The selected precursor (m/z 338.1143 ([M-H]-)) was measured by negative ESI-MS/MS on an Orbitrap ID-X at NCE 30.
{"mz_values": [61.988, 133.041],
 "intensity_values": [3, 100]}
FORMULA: C18H17N3O4
FRAGMENTS: 133.041 C7H5N2O-
GROUPS: ester, amide, methoxy, benzene ring, furan, pyrazole
SMILES: COC(=O)c1ccc(C(=O)NCCn2cc(-c3ccco3)cn2)cc1
